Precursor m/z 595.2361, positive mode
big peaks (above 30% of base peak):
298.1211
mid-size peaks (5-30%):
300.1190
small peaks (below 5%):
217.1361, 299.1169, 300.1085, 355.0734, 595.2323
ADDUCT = [2M+H]+
FORMULA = C13H19N3O3S
INSTRUMENT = Bruker timsTOF Pro 2
COLLISION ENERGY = 20 eV
CCS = 223.5
